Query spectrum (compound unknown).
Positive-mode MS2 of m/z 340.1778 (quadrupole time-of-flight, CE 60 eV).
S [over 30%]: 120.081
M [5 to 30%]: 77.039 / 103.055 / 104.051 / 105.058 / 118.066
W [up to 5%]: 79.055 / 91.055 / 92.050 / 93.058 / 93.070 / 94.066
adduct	[M+H]+
neutral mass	339.1695
precursor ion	C18H22N5O2+
fragments	120.081 C8H10N+, 105.058 C7H7N+, 77.039 C6H5+
diagnostic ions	77.039 = phenyl
formula	C18H21N5O2
rdbe	11
groups	amide; aniline nitrogen; nitrile; benzene ring; piperazine
smiles	Cc1nc(C#N)c(N2CCN(C(=O)CN(C)c3ccccc3)CC2)o1
name	2-methyl-5-(4-{2-[methyl(phenyl)amino]acetyl}piperazin-1-yl)-1,3-oxazole-4-carbonitrile
